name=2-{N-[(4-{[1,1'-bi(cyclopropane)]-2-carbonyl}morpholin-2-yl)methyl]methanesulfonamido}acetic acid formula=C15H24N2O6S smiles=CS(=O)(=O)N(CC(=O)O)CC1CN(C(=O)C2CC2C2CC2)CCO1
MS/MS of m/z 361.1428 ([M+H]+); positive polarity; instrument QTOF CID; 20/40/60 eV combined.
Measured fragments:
strong (>30%): 253.086 [C8H17N2O5S+] 81.070 [C6H9+] 361.144 [C15H25N2O6S+] 79.054 [C6H7+]
medium (5-30%): 109.065 [C7H9O+] 207.081 122.028 [C3H8NO2S+] 255.083 [C11H15N2O3S+] 100.076 [C5H10NO+] 77.039 [C6H5+]
weak (<5%): 98.060 [C5H8NO+] 166.018 [C4H8NO4S+] 67.054 [C5H7+]
CCS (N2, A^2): 177.1
